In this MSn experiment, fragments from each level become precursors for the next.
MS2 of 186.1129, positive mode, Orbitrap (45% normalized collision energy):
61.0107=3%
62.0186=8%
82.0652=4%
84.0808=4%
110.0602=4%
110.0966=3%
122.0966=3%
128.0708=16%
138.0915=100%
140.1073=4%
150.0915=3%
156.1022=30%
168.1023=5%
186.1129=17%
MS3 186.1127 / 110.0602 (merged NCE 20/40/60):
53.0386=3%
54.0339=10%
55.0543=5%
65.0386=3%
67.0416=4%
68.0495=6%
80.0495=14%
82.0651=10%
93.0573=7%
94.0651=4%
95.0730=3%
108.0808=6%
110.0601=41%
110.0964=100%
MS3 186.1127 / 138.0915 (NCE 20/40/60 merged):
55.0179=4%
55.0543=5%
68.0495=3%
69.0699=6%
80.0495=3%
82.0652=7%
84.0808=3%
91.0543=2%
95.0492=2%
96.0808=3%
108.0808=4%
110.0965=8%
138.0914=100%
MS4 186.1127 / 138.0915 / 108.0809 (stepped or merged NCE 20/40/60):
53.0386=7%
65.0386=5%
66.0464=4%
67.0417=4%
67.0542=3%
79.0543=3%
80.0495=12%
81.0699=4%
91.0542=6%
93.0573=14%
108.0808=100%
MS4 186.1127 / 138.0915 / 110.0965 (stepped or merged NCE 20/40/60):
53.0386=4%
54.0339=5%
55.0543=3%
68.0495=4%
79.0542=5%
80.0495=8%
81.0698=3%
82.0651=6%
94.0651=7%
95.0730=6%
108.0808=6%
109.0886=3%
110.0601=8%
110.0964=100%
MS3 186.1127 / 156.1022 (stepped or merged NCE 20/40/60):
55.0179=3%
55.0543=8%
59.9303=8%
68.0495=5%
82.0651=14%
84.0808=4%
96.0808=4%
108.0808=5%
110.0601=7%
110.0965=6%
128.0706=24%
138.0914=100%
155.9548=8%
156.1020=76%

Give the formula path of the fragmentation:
C9H16NO3+, minus C3H8O2 gives C6H8NO+
C9H16NO3+, minus CH4O2 gives C8H12NO+, minus CH2O gives C7H10N+
C9H16NO3+, minus CH4O2 gives C8H12NO+, minus CO gives C7H12N+
C9H16NO3+, minus CH2O gives C8H14NO2+
- How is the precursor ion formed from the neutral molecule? [M+H]+
- From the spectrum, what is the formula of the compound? C9H15NO3
- Connectivity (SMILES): O=C1C2CCN(CC2)C1(CO)CO
- Molecule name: prima-1
